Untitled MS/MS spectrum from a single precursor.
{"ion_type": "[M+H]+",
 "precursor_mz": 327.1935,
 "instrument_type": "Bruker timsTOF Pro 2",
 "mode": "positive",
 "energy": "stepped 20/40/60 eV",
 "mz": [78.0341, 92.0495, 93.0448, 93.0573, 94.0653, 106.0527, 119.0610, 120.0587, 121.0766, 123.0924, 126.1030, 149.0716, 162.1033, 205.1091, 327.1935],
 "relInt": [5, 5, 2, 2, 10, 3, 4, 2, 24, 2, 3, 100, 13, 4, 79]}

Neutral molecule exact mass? 326.1855
Assign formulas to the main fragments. 162.1033 C9H12N3+; 149.0716 C8H9N2O+; 121.0766 C7H9N2+
Formula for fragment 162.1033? C9H12N3+
If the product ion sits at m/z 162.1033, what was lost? C8H11N3O
Neutral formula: C17H22N6O
Number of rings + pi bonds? 10
Resolved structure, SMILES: C1CCN(c2cccnn2)C1CNC(=O)c1cnccc1N(C)C
